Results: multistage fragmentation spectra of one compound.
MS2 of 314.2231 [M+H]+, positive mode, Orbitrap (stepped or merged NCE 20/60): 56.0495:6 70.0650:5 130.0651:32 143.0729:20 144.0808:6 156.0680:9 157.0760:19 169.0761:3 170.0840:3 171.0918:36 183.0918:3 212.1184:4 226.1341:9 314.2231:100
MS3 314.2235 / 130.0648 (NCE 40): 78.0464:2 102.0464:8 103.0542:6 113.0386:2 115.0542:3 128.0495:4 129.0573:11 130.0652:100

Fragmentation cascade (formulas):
C19H28N3O+, minus C10H20N2O gives C9H8N+
1. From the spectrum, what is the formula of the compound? C19H27N3O
2. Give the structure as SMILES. CC(C)(C)C(O)CN1CCN(c2ccnc3ccccc23)CC1
